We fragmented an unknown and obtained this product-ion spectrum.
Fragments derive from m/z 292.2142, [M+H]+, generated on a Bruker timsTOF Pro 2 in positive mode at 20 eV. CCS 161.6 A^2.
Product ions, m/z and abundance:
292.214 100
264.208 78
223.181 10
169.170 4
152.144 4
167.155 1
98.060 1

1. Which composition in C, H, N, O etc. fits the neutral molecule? C15H25N5O
2. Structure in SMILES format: CN1CCC(C2CCN(C(=O)Cc3cnnn3C)C2)CC1
3. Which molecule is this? 2-(1-methyl-1H-1,2,3-triazol-5-yl)-1-[3-(1-methylpiperidin-4-yl)pyrrolidin-1-yl]ethan-1-one
